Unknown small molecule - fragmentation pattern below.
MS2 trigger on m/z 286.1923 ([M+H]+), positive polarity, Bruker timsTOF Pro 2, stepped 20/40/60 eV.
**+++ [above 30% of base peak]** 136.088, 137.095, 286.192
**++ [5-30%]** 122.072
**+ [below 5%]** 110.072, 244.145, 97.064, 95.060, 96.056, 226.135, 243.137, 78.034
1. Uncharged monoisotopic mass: 285.1841
2. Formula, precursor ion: C17H24N3O+
3. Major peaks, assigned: 244.145 C14H18N3O+, 137.095 C9H13O+, 136.088 C7H10N3+, 122.072 C6H8N3+, 110.072 C5H8N3+
4. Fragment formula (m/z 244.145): C14H18N3O+
5. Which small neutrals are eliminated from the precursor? C3H6 (propene) to 244.145
6. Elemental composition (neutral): C17H23N3O
7. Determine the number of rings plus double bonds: 8
8. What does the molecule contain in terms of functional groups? benzene ring
9. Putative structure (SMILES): Cc1ccc(C(C)C)c(OCc2nnc3n2CCCC3)c1
